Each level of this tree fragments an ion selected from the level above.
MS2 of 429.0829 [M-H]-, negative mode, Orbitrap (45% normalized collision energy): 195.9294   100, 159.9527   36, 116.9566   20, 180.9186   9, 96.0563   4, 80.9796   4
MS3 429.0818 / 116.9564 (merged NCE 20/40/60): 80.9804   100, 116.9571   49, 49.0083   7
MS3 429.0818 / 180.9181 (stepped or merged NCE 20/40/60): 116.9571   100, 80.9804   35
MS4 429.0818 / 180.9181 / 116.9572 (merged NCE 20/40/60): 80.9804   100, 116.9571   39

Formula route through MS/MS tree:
C17H22ClN4O3S2-, minus C13H20N4O3S gives C4H2ClS-
C17H22ClN4O3S2-, minus C13H20N4O gives C4H2ClO2S2-, minus O2S gives C4H2ClS-
Assigned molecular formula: C17H23ClN4O3S2
Annotation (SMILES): n1c(C)cc(NC(=O)C2CCN(S(=O)(=O)c3ccc(Cl)s3)CC2)n1C(C)C
